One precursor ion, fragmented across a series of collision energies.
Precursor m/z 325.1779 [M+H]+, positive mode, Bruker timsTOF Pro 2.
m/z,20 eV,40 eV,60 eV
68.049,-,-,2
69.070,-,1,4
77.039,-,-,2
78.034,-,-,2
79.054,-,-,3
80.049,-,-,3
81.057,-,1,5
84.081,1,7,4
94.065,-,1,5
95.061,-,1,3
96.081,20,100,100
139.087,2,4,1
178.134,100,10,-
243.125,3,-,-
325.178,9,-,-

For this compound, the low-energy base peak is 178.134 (C10H16N3+) and the high-energy base peak is 96.081 (C6H10N+).
- Assign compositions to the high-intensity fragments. 178.134 C10H16N3+, 96.081 C6H10N+
- Formula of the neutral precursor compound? C17H20N6O
- SMILES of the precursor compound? Cc1cnn(CC2CCCN2Cc2nc(-c3ccccn3)no2)c1
